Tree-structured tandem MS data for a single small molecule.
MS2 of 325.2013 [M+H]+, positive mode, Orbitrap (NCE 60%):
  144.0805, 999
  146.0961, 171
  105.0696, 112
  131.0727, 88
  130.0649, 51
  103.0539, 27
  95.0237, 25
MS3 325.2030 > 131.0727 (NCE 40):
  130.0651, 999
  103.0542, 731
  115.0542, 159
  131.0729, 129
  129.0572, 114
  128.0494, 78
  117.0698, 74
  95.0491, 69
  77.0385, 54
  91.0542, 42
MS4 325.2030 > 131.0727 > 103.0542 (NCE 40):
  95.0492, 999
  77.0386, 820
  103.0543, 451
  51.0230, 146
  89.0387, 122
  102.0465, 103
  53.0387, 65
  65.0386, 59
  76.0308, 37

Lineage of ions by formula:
C19H25N4O+ -(C10H16N3O)-> C9H9N+ -(CH2N)-> C8H7+
1. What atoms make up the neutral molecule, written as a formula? C19H24N4O
2. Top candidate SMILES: CN1Cc2ccccc2C(NC(=O)c2ccnn2C2CCCC2)C1
